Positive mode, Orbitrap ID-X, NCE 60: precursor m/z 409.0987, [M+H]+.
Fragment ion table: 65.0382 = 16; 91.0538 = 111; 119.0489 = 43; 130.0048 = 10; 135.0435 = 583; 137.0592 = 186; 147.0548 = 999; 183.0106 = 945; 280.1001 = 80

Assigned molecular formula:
C19H21ClN2O4S
Inferred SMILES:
O=S(=O)(c1ccc2c(c1)CCO2)N1CCC(COc2ccncc2Cl)CC1
